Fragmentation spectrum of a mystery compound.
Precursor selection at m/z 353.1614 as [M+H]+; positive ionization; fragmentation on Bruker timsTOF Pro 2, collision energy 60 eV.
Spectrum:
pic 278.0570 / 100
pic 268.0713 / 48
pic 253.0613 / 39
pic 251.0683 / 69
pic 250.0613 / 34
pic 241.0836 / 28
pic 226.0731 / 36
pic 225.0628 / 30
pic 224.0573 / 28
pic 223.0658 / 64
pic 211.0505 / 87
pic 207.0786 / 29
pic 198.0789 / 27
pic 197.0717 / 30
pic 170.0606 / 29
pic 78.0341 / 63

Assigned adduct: [M+H]+. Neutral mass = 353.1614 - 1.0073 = 352.1541 Da.
How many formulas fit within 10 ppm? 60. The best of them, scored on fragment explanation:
C12H20N10OS -0.3 ppm, 68%
C19H20N4O3 +1.7 ppm, 82%
C13H21N8O2P +4.6 ppm, 63%
C17H17FN8 -5.4 ppm, 62%
We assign C19H20N4O3, which fits the MS/MS peaks best (+1.7 ppm; RDBE = 12).
Diagnostic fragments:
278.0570 C15H8N3O3+, loss of C4H13N
268.0713 C14H10N3O3+, loss of C5H11N
253.0613 C14H9N2O3+, loss of C5H12N2
250.0613 C14H8N3O2+, loss of C5H13NO
226.0731 C13H10N2O2+, loss of C6H11N2O
211.0505 C12H7N2O2+, loss of C7H14N2O
78.0341 C5H4N+, loss of C14H17N3O3
Here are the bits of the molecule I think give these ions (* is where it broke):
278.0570 *N(*)C(=O)c1cc(-c2ccccc2OC)nc2onc(C)c12
On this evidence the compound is (3R)-1-[6-(2-methoxyphenyl)-3-methyl-[1,2]oxazolo[5,4-b]pyridine-4-carbonyl]pyrrolidin-3-amine (C19H20N4O3), SMILES COc1ccccc1-c1cc(C(=O)N2CCC(N)C2)c2c(C)noc2n1.
